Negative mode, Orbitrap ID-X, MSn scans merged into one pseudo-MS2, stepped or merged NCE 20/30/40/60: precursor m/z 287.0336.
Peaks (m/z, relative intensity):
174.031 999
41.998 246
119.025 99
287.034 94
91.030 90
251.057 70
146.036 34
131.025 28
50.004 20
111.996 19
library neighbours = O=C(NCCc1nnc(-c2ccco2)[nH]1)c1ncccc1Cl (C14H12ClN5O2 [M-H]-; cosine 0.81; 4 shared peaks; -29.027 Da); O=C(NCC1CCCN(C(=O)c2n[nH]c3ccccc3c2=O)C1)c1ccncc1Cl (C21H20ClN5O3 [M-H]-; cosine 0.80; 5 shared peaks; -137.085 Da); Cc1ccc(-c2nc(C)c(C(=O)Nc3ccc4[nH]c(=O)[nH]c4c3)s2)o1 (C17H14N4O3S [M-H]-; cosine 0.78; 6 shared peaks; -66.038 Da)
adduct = [M-H]-
formula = C13H9ClN4O2
fragments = 174.031 C8H4N3O2-; 119.025 C6H3N2O-; 41.998 CNO-
smiles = c1cc(NC(=O)c2ccncc2Cl)cc2[nH]c(=O)[nH]c12
